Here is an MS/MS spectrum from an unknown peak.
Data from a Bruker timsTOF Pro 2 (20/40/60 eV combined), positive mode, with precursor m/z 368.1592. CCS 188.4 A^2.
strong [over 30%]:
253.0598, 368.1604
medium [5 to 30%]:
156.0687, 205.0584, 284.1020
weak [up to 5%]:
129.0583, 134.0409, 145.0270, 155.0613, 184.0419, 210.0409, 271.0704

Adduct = [M+H]+
Neutral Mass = 367.1508
Precursor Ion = C18H21F3N3O2+
Fragments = 284.1020 C13H13F3N3O+; 253.0598 C12H8F3N2O+; 156.0687 C10H8N2+
Formula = C18H20F3N3O2
Rdbe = 9
Groups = amide; benzene ring; pyrazole; trifluoromethyl
Smiles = Cc1cc(C(=O)N(C)CC2CCCO2)nn1-c1cccc(C(F)(F)F)c1
